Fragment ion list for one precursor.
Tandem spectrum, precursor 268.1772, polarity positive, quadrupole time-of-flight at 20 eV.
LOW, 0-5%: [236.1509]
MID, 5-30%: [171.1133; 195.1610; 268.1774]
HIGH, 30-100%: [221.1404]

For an [M+H]+ ion, the uncharged species has mass 268.1772 - 1.0073 = 267.1699 Da.
10 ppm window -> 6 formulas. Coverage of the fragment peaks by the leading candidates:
C12H21N5O2 +1.5 ppm, 100%
C9H22FN5O3 -2.8 ppm, 93%
C10H26N3O3P -4.7 ppm, 93%
Chosen: C12H21N5O2. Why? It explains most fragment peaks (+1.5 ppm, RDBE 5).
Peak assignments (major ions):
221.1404 C11H17N4O+, loss of CH5NO
195.1610 C10H19N4+, loss of C2H3NO2
171.1133 C8H15N2O2+, loss of C4H7N3
The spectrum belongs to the C12H21N5O2 compound CONC(=O)N1CCCC(Cn2nc(C)nc2C)C1.
